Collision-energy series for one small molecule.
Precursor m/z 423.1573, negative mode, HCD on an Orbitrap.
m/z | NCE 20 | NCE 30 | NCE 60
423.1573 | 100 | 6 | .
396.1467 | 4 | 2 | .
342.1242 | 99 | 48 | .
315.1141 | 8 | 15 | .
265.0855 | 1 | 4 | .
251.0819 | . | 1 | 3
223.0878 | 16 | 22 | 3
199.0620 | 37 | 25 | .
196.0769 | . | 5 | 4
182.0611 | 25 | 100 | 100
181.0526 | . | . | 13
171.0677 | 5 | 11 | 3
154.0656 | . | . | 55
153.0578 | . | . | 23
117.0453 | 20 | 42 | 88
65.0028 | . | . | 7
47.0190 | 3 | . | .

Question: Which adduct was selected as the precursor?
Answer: [M-H]-
Question: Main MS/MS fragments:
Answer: 223.0878 C14H11N2O-, 199.0620 C10H7N4O-, 171.0677 C9H7N4-, 117.0453 C7H5N2-
Question: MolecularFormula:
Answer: C24H20N6O2
Question: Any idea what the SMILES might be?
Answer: Cc1ccc(-c2cc(C(=O)NCc3nncn3-c3ccccc3)c3c(C)noc3n2)cc1
